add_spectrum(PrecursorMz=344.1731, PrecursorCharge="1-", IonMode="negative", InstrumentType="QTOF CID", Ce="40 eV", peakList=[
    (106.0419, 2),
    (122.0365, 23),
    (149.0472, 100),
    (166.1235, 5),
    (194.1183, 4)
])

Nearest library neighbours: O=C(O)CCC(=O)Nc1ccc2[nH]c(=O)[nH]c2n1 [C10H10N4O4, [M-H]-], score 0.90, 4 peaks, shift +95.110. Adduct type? [M-H]-. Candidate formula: C17H23N5O3. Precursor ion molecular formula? C17H22N5O3-. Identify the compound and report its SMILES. O=C(CCC(=O)NC1CCCCCC1)Nc1ccc2[nH]c(=O)[nH]c2n1.
